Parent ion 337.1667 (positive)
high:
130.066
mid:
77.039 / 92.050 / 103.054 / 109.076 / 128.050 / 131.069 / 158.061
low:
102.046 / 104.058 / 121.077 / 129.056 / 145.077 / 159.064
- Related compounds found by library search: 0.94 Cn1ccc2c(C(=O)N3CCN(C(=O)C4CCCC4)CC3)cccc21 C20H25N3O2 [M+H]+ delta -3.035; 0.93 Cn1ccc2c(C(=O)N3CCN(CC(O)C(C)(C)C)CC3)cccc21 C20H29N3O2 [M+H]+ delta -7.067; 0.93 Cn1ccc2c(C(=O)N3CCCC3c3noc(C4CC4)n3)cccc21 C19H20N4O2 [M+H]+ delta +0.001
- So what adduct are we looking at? [M+H]+
- Possible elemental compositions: C8H23ClF2N8O2 (-1.9 ppm), C19H20N4O2 (+2.4 ppm), C14H26FN2O4P (-5.9 ppm), C16H30ClO3P (-8.0 ppm); 43 CHNOPSFCl formulas within 10 ppm
- Formula: C19H20N4O2
- What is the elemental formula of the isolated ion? C19H21N4O2+
- Characteristic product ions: 77.039 = phenyl
- Structure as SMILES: Cc1cccc(NC(=O)CCNC(=O)c2cccc3c2ccn3C)n1
- Instrument: Bruker timsTOF Pro 2
- CE: 60 eV
- CCS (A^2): 184.3
